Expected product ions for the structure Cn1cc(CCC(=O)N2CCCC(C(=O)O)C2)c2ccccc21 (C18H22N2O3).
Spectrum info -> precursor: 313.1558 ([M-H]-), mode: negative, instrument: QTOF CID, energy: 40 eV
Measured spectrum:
269.1674[202]
201.1058[85]
184.0777[37]
158.0975[999]
156.0820[779]
143.1175[25]
142.0659[179]
130.0669[164]
128.0721[944]
Collision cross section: 175.8
